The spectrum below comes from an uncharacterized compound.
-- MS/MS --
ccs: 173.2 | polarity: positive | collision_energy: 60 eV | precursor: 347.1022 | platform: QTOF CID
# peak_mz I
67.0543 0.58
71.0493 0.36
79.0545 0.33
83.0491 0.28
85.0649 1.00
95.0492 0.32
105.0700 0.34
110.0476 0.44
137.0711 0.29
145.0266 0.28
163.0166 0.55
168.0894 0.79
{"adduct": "[M+H]+", "neutral_mass": "346.0941", "precursor_ion": "C15H15F4N2O3+", "fragments": "168.0894 C8H12N2O2+; 85.0649 C5H9O+; 67.0543 C5H7+", "formula": "C15H14F4N2O3", "rdbe": "8", "groups": "benzene ring, trifluoromethyl, aryl fluoride", "smiles": "Fc1ccc(OCc2nnc(C3CCCOC3)o2)cc1C(F)(F)F"}
